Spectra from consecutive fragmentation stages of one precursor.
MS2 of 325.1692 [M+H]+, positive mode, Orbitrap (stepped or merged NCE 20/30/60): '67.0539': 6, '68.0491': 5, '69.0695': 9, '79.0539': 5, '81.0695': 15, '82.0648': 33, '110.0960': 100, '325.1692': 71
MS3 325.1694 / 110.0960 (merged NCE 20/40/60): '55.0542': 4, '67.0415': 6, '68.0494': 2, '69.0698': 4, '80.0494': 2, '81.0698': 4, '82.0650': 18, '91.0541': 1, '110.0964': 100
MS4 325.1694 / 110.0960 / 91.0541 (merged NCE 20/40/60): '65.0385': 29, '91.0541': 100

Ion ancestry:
C15H25N4O2S+, minus C8H13N3O2S gives C7H12N+, minus H5N gives C7H7+
Q: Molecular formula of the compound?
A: C15H24N4O2S
Q: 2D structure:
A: O=S(=O)(NC1CCNC12CCC2)c1ccnn1CC1CCC1
